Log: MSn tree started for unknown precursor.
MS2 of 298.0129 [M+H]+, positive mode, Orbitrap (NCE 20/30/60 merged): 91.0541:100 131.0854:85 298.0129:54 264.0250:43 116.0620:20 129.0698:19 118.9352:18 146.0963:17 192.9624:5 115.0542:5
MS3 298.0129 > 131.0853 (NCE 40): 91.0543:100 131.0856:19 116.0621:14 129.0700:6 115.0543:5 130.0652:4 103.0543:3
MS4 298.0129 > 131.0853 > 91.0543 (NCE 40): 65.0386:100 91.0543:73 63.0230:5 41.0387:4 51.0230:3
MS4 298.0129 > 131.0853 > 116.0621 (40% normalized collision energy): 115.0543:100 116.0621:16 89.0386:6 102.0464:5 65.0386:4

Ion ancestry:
C13H13ClNOS2+ -(C3H2ClNOS2)-> C10H11+ -(C3H4)-> C7H7+
C13H13ClNOS2+ -(C3H2ClNOS2)-> C10H11+ -(CH3)-> C9H8+
{"formula": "C13H12ClNOS2", "smiles": "CC1c2ccccc2CCN1c1ssc(=O)c1Cl"}
